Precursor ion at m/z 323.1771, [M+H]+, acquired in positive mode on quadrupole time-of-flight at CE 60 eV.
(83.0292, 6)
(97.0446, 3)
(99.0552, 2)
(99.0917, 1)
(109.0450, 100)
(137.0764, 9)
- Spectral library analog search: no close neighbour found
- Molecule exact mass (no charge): 322.1693
- Possible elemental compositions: C17H23FN2O3 (+1.7 ppm), C12H24ClFN6O (+4.4 ppm), C17H26N2O2S (-5.2 ppm), C12H23F5N2O2 (+5.8 ppm); 27 CHNOPSFCl formulas within 10 ppm
- From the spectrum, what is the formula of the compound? C17H23FN2O3
- Signature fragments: 109.0450 = fluorobenzyl
- Groups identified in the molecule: amide, methoxy, carbamate, benzene ring, aryl fluoride
- Give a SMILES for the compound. C1CN(C(=O)C(C)(C)c2cccc(F)c2)CCCN1C(=O)OC
